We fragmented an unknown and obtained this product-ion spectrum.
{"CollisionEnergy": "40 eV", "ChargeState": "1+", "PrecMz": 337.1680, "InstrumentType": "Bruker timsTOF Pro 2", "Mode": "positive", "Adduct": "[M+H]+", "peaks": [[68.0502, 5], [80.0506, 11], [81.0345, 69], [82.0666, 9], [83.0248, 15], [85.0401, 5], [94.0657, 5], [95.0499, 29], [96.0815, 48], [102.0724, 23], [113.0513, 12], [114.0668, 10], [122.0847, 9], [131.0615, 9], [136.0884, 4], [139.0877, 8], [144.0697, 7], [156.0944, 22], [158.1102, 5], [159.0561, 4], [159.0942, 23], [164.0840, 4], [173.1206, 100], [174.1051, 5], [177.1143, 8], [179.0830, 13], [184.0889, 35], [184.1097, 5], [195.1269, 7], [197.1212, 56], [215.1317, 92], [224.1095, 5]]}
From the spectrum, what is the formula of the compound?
C16H21FN4O3
Assigned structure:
Cc1nnc(N2CC(F)CC2CN(C)C(=O)CCc2ccco2)o1
